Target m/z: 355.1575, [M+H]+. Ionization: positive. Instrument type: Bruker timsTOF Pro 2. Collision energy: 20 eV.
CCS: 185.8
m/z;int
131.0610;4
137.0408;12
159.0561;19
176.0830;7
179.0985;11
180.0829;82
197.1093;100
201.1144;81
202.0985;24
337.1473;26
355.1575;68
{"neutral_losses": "H2O (water) to 337.1473", "formula": "C19H19FN4O2", "smiles": "Cc1ccc(C(=O)NCCNC(=O)Cc2n[nH]c3ccccc23)cc1F"}
